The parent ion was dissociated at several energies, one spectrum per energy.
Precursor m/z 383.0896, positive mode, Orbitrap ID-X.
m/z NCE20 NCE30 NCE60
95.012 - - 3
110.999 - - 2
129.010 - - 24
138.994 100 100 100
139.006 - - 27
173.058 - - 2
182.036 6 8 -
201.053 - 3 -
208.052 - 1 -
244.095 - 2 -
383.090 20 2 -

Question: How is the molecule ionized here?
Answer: [M+H]+
Question: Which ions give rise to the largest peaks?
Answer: 138.994 C7H4ClO+
Question: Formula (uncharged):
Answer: C19H15ClN4O3
Question: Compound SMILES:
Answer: N#Cc1nc(-c2ccco2)oc1N1CCN(C(=O)c2cccc(Cl)c2)CC1
